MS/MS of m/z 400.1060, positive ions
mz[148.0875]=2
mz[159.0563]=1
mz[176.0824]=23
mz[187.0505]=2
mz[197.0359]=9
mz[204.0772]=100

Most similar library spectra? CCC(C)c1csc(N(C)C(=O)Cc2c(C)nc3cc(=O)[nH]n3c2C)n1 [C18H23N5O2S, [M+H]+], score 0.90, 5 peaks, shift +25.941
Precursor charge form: [M+H]+
Composition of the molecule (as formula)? C16H16F3N5O2S
Identify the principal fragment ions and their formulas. 197.0359 C6H8F3N2S+, 176.0824 C9H10N3O+
Degrees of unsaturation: 10
Report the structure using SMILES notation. Cc1csc(N(CC(F)(F)F)C(=O)Cc2c(C)nc3cc(=O)[nH]n3c2C)n1
Instrument: Bruker timsTOF Pro 2
Which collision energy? 40 eV
Collision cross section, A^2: 189.1
